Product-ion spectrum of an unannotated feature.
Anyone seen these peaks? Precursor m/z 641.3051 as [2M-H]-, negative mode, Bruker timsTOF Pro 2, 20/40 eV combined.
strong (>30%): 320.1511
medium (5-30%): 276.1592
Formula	C17H23NO5
Smiles	CCCOc1ccc(C(=O)N2CCC(C(=O)O)C2)cc1OCC
Name	1-(3-ethoxy-4-propoxybenzoyl)pyrrolidine-3-carboxylic acid
